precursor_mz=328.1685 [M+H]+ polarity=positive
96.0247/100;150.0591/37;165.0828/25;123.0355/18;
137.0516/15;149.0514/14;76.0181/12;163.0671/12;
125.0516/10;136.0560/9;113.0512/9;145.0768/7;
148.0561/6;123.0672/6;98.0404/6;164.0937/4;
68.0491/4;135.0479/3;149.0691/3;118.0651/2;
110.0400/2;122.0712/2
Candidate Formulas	C10H26ClN7OS (+1.3 ppm), C16H18FN7 (+1.4 ppm), C9H26N7O2PS (+1.8 ppm), C17H26ClNO3 (+3.4 ppm); 36 CHNOPSFCl formulas within 10 ppm
Formula	C16H18FN7
Rdbe	11
Smiles	CCc1cc(NC2CCN(c3ncccc3F)C2)n2ncnc2n1
Instrument	Bruker timsTOF Pro 2
Collision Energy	60 eV
Ccs	176.0
